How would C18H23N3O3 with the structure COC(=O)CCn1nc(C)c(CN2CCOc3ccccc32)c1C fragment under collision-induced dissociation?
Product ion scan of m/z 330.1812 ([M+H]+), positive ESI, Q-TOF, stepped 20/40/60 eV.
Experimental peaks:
- Intense: 330.1821 [C18H24N3O3+] / 195.1135 [C10H15N2O2+] / 148.0764 [C9H10NO+] / 121.0765 [C7H9N2+] / 96.0811
- Moderate: 109.0765 [C6H9N2+] / 163.0873 [C9H11N2O+] / 94.0656 [C6H8N+] / 82.0652 / 81.0574 [C5H7N+] / 87.0440 [C4H7O2+] / 123.0921 [C7H11N2+]
CCS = 178.4
